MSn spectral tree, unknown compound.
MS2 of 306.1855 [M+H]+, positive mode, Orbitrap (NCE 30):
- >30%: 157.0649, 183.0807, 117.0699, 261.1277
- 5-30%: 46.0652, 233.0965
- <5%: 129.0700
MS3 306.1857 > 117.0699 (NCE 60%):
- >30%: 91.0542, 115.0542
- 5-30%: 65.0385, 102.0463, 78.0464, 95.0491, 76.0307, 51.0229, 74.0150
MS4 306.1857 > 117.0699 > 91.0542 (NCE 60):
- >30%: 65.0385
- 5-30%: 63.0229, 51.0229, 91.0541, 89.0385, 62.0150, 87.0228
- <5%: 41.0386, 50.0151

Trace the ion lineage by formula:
C21H24NO+ -(C12H15NO)-> C9H9+ -(C2H2)-> C7H7+
{"formula": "C21H23NO", "class": "Benzenoids / Naphthalenes", "smiles": "CN(C)C(CCOc1cccc2ccccc12)c1ccccc1", "name": "Dapoxetine"}
